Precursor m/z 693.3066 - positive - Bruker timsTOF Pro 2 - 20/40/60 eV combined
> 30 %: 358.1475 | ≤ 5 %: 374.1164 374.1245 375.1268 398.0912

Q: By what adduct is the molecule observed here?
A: [2M+Na]+
Q: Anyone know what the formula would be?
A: C16H22FN5S
Q: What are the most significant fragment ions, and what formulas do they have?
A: 358.1475 C16H22FN5NaS+
